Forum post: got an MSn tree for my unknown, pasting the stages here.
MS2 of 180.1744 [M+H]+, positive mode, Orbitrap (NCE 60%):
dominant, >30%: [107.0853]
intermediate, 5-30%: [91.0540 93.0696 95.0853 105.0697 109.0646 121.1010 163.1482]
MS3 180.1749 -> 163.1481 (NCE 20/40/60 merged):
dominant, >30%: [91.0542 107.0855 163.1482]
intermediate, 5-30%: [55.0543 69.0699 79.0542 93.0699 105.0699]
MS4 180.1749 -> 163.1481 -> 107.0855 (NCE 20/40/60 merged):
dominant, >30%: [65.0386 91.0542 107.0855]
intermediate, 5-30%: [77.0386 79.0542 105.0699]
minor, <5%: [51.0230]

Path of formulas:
C12H22N+ -(H3N)-> C12H19+ -(C4H8)-> C8H11+
{"formula": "C12H21N", "smiles": "CC12CC3CC(C)(C1)CC(N)(C3)C2", "name": "Memantine"}
